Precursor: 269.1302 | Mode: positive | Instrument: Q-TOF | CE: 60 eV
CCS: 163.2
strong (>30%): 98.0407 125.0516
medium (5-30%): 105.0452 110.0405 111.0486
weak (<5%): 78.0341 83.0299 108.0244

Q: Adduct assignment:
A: [M+H]+
Q: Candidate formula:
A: C13H17FN2O3
Q: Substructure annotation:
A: amide; methoxy; carbamate; benzene ring; aryl fluoride
Q: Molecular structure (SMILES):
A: CCC(C)C(=O)Nc1ccc(NC(=O)OC)c(F)c1
Q: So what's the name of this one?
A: methyl N-[2-fluoro-4-(2-methylbutanamido)phenyl]carbamate
